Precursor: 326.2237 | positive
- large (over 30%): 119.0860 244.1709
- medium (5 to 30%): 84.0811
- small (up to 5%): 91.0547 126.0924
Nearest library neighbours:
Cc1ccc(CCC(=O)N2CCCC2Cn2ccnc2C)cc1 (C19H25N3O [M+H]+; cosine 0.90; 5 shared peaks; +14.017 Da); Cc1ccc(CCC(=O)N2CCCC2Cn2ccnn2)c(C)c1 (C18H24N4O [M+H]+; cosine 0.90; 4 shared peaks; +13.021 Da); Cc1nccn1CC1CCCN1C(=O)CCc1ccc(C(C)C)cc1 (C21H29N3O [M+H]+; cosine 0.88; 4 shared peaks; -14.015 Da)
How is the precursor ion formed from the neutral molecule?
[M+H]+
Neutral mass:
325.2154
Molecular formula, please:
C20H27N3O
Calculated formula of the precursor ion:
C20H28N3O+
Loss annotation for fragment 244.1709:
C4H6N2
Putative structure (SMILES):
Cc1ccc(CCC(=O)N2CCCC2Cn2ccnc2C)c(C)c1
Instrument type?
Bruker timsTOF Pro 2
Which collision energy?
40 eV
Collision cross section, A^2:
170.9
